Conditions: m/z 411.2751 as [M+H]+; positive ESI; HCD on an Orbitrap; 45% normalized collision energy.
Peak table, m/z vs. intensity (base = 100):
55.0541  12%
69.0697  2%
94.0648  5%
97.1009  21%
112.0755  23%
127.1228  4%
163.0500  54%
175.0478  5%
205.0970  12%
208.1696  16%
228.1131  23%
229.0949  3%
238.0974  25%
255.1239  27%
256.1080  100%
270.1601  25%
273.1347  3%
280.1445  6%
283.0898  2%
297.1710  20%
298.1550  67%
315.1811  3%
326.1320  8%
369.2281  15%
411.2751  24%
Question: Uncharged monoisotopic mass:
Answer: 410.2682
Question: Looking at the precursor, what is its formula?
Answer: C24H35N4O2+
Question: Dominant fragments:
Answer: 298.1550 C17H20N3O2+; 256.1080 C14H14N3O2+; 255.1239 C14H15N4O+
Question: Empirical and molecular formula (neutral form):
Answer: C24H34N4O2
Question: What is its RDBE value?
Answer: 10
Question: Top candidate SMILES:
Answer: CCCOc1nc2ccccc2nc1N1CCCC(C(=O)NC2CCCCC2C)C1
